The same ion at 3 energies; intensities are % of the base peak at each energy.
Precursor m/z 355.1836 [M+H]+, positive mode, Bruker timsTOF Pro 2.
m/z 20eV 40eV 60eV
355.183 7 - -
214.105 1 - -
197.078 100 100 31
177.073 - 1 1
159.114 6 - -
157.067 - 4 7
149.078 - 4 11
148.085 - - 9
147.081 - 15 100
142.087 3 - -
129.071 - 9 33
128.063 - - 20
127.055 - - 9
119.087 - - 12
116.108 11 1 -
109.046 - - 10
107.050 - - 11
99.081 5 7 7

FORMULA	C18H24F2N2O3
SMILES	c1c(OC(F)F)ccc2c1CCCC2NC(=O)NCC1CCOCC1
